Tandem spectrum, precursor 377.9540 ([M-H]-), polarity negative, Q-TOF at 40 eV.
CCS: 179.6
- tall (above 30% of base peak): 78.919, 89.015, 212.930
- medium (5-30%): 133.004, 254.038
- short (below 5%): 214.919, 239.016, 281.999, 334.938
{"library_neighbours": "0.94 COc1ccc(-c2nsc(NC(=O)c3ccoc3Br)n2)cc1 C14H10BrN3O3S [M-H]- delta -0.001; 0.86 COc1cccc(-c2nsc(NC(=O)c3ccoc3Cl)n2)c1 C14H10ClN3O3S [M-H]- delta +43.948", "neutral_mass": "378.9626", "formula": "C14H10BrN3O3S", "fragments": "254.038 C13H8N3OS-, 78.919 Br-", "diagnostic_ions": "78.919 = bromide", "smiles": "COc1cccc(-c2nsc(NC(=O)c3ccoc3Br)n2)c1", "name": "2-bromo-N-[3-(3-methoxyphenyl)-1,2,4-thiadiazol-5-yl]furan-3-carboxamide"}
